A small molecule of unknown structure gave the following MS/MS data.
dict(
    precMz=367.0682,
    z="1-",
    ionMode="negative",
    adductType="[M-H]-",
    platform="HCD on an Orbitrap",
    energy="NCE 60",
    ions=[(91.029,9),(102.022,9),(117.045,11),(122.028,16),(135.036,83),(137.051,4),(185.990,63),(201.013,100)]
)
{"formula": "C15H14F2N4O3S", "groups": "amide; aniline nitrogen; sulfonamide; benzene ring; pyridine; aryl fluoride", "smiles": "CN1c2ccc(F)cc2N(CCNC(=O)c2ccncc2F)S1(=O)=O"}
